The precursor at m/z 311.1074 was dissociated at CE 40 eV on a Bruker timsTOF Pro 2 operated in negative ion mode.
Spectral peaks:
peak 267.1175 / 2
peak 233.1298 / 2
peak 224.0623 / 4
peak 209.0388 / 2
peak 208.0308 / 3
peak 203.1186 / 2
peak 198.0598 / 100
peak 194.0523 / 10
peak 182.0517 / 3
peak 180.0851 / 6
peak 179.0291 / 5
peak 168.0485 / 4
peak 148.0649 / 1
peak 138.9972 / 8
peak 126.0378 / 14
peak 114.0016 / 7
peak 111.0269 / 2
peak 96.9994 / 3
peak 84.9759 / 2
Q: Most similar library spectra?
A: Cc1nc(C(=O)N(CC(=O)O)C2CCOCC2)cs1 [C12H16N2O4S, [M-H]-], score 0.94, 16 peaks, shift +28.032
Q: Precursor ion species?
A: [M-H]-
Q: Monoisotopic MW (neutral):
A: 312.1144
Q: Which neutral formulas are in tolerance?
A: C14H20N2O4S (+1.0 ppm), C10H13F5N6 (+8.0 ppm), C16H18F2O4 (-8.5 ppm), C11H22Cl2N4O2 (+8.6 ppm); 51 CHNOPSFCl formulas within 10 ppm
Q: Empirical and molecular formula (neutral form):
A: C14H20N2O4S
Q: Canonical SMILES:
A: CC(C)c1nc(C(=O)N(CC(=O)O)C2CCOCC2)cs1
